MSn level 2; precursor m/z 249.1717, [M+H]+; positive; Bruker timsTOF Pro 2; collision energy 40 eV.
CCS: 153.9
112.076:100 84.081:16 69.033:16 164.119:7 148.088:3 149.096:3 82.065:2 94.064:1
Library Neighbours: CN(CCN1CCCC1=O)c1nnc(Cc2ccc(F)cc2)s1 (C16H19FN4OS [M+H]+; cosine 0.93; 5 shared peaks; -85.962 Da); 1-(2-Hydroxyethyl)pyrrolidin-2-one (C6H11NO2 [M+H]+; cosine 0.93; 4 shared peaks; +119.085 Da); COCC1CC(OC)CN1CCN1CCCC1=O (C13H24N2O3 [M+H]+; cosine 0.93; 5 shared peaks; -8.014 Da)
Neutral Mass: 248.1637
Candidate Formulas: C10H21FN4O2 (-1.7 ppm), C13H20N4O (+2.9 ppm), C11H25N2O2P (-3.8 ppm), C13H28S2 (+4.8 ppm); 6 CHNOPSFCl formulas within 10 ppm
Formula: C13H20N4O
Fragments: 164.119 C9H14N3+, 148.088 C8H10N3+, 112.076 C6H10NO+, 84.081 C5H10N+, 69.033 C4H5O+
Groups: lactam
Smiles: Cc1ncc(C)nc1N(C)CCN1CCCC1=O
